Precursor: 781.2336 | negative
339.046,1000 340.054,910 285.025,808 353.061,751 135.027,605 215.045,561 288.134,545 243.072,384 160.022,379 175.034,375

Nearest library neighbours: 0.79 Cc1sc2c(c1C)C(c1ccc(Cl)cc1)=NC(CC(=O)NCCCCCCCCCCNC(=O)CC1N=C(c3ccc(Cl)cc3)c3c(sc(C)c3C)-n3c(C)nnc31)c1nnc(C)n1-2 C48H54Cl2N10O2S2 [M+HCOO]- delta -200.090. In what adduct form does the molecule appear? [M-H]-. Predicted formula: C39H39ClN8O6S. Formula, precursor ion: C39H38ClN8O6S-. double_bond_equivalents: 24. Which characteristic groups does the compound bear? amide; imide; benzene ring; thiophene; aryl chloride. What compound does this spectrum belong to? PROTAC BET Degrader-10. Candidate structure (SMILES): Cc1sc2c(c1C)C(c1ccc(Cl)cc1)=NC(CC(=O)NCCCCCC(=O)NCc1cccc3c1C(=O)N(C1CCC(=O)NC1=O)C3=O)c1nnc(C)n1-2. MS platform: Orbitrap ID-X. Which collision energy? NCE 60%.
